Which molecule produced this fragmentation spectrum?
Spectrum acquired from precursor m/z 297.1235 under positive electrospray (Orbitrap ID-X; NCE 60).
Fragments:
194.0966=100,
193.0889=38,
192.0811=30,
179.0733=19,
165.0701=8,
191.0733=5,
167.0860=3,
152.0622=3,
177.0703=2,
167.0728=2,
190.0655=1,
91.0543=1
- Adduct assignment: [M+H]+
- Determine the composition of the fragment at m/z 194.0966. C14H12N+
- Formula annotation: C17H16N2O3
- Double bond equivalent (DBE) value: 11
- Structural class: Dibenzazepines
- Contained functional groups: ester, urea, benzene ring
- Tentative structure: CC(=O)OC1Cc2ccccc2N(C(N)=O)c2ccccc21
- Name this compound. Eslicarbazepine acetate
